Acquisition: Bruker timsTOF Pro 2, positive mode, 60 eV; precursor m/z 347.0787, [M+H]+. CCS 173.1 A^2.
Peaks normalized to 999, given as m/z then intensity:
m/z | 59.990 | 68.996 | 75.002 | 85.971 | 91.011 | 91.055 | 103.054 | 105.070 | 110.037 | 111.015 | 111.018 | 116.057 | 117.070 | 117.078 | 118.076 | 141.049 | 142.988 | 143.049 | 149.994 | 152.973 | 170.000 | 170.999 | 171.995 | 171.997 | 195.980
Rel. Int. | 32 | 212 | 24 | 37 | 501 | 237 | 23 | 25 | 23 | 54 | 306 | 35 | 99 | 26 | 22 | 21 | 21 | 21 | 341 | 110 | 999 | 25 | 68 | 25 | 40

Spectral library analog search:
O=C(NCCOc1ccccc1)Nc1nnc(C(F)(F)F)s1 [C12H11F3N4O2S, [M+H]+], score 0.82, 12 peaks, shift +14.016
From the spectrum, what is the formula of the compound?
C13H13F3N4O2S
Precursor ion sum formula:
C13H14F3N4O2S+
Resolved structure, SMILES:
O=C(Nc1nnc(C(F)(F)F)s1)NC(CO)Cc1ccccc1
Name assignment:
1-[(2S)-1-hydroxy-3-phenylpropan-2-yl]-3-[5-(trifluoromethyl)-1,3,4-thiadiazol-2-yl]urea
